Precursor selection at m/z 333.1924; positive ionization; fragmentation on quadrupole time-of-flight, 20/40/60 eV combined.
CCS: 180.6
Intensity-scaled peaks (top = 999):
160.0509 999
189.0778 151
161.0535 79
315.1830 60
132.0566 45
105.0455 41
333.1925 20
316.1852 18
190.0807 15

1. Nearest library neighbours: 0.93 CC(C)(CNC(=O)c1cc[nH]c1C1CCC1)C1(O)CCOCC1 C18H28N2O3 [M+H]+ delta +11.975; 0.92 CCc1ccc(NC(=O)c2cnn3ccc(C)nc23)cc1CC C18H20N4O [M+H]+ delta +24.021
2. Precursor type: [M+H]+
3. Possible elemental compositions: C17H24N4O3 (+0.9 ppm), C10H24N10OS (-1.2 ppm), C11H25N8O2P (+4.0 ppm), C17H24F4N2 (-7.3 ppm), C17H29FO3S (+9.0 ppm); 25 CHNOPSFCl formulas within 10 ppm
4. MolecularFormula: C17H24N4O3
5. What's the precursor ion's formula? C17H25N4O3+
6. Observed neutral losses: H2O (water) to 315.1830
7. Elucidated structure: Cc1ccn2ncc(C(=O)NCC(C)(C)C3(O)CCOCC3)c2n1
